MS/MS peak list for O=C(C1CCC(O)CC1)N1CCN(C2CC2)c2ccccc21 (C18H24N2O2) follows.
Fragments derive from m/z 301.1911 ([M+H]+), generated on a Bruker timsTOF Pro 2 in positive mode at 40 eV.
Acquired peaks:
79.055|201 "C6H7+"
81.070|1000 "C6H9+"
106.066|62 "C7H8N+"
119.061|53 "C7H7N2+"
132.068|80 "C8H8N2+"
133.076|248 "C8H9N2+"
134.084|156 "C8H10N2+"
145.076|58 "C9H9N2+"
147.091|46 "C9H11N2+"
160.101|47 "C10H12N2+"
173.108|197 "C11H13N2+"
175.124|365 "C11H15N2+"
